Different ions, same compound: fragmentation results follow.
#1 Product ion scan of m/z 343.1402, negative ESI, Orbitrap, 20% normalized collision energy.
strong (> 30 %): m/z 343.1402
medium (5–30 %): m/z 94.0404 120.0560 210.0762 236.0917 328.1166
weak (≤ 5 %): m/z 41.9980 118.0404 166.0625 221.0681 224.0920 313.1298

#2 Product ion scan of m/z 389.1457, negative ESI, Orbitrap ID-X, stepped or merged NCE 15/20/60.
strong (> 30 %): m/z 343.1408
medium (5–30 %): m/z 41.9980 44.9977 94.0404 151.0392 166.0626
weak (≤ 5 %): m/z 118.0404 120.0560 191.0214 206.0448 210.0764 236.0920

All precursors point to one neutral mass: 344.1475 from 343.1402 as [M-H]-; 344.1475 from 389.1457 as [M+HCOO]-.
FORMULA	C17H20N4O4
FRAGMENTS	from the [M-H]- precursor, 328.1166 C16H16N4O4-, 236.0917 C12H14NO4-, 210.0762 C10H12NO4-, 120.0560 C6H6N3-, 94.0404 C4H4N3-
SMILES	COc1cc(C(=O)NC2CN(c3cnccn3)C2)cc(OC)c1OC
